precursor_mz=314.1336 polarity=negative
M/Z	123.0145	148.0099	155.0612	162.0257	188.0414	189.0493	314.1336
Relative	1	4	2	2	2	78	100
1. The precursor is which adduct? [M-H]-
2. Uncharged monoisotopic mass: 315.1405
3. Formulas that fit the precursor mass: C9H23ClFN7S (+0.2 ppm), C17H21N3OS (+1.1 ppm), C8H22ClN7O4 (-4.1 ppm); 16 CHNOPSFCl formulas within 5 ppm
4. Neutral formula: C17H21N3OS
5. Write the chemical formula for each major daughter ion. 189.0493 C10H9N2S-, 148.0099 C7H4N2S-
6. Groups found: amide, secondary amine, benzene ring, pyrrolidine, thiazole
7. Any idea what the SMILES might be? O=C(CCC1CCNC1)Nc1ccc2nc(C3CC3)sc2c1
8. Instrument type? Orbitrap ID-X
9. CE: stepped or merged NCE 20/45/60
